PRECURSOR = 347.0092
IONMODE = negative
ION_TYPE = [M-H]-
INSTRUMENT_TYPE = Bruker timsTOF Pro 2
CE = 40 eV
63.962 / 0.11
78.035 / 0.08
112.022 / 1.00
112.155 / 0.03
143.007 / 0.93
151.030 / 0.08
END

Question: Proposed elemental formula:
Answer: C13H14ClFN2O2S2
Question: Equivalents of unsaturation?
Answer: 7
Question: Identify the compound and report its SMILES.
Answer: Cc1nc(CNS(=O)(=O)Cc2ccc(F)c(Cl)c2)sc1C
